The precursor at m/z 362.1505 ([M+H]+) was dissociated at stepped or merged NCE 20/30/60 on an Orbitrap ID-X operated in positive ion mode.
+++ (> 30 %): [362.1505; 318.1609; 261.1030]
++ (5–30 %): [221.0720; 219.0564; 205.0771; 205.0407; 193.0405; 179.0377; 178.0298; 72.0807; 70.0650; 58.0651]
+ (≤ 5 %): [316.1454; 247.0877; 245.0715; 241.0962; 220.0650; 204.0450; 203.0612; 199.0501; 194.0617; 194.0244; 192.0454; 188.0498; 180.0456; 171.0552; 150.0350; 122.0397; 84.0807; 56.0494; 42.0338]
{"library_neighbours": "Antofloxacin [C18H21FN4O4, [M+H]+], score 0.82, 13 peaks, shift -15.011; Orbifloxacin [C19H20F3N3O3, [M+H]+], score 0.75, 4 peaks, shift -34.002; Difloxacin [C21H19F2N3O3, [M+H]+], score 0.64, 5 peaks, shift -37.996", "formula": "C18H20FN3O4", "fragments": "318.1609 C17H21FN3O2+; 261.1030 C14H14FN2O2+; 221.0720 C11H10FN2O2+", "neutral_losses": "CO2 (carbon dioxide) to 318.1609", "rdbe": "10", "class": "Organoheterocyclic compounds > Quinolines and derivatives > Quinoline carboxylic acids", "groups": "carboxylic acid, tertiary amine, aniline nitrogen, benzene ring, pyridine, piperazine, aryl fluoride", "smiles": "CC1COc2c(N3CCN(C)CC3)c(F)cc3c(=O)c(C(=O)O)cn1c23", "name": "Levofloxacin", "reported_from": "Streptomyces hygroscopicus"}
